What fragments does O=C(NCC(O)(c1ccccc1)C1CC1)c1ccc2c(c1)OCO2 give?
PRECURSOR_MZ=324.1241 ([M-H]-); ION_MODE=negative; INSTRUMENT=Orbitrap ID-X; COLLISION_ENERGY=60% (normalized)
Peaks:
(246.076, 8) C13H12NO4-
(164.034, 4) C8H6NO3-
(148.040, 8) C8H6NO2-
(124.040, 11) C6H6NO2-
(121.029, 15) C7H5O2-
(109.029, 32) C6H5O2-
(96.045, 5) C5H6NO-
(93.034, 9) C6H5O-
(91.018, 100) C6H3O-
(81.034, 6) C5H5O-
(65.003, 6)
(41.998, 19) CNO-
